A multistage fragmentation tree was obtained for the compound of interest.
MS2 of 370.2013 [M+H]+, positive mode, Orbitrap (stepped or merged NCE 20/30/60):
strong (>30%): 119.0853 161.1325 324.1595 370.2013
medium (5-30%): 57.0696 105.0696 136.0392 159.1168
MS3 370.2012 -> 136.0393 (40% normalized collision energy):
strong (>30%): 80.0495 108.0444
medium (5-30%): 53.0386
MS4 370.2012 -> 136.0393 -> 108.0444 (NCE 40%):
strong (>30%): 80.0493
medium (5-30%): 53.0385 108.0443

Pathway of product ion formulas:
C22H28NO4+ -(C15H22O2)-> C7H6NO2+ -(CO)-> C6H6NO+
- Elemental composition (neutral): C22H27NO4
- What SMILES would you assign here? CCOC(=O)c1cc(NC(=O)C(C)c2ccc(CC(C)C)cc2)ccc1O
